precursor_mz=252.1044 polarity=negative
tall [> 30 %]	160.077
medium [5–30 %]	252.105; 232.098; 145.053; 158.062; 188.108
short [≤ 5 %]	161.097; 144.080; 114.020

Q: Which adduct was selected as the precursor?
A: [M-H]-
Q: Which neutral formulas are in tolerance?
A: C13H16FNO3 (+1.0 ppm), C10H17F2NO4 (-3.5 ppm), C13H19NO2S (-7.8 ppm); 15 CHNOPSFCl formulas within 10 ppm
Q: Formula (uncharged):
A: C13H16FNO3
Q: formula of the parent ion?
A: C13H15FNO3-
Q: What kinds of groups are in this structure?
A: carboxylic acid; amide; benzene ring; aryl fluoride
Q: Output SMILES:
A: CC(NC(=O)C(C)(C)c1ccccc1F)C(=O)O
Q: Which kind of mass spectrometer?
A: Bruker timsTOF Pro 2
Q: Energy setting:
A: 20/40/60 eV combined
Q: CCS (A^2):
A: 162.1
